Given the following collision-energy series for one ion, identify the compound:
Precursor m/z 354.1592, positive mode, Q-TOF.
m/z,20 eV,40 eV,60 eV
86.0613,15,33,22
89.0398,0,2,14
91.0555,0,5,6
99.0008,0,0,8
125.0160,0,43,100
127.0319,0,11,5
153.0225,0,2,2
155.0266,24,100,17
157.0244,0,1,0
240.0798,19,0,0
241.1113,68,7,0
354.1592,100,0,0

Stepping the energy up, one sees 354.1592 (C17H25ClN3O3+) lose its lead to 125.0160 (C7H6Cl+).
adduct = [M+H]+
fragments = 241.1113 C12H18ClN2O+; 155.0266 C8H8ClO+; 127.0319 C7H8Cl+; 125.0160 C7H6Cl+; 89.0398 C7H5+; 86.0613 C4H8NO+
formula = C17H24ClN3O3
smiles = COc1ccc(Cl)cc1CN1CCN(C(=O)C2COCCN2)CC1
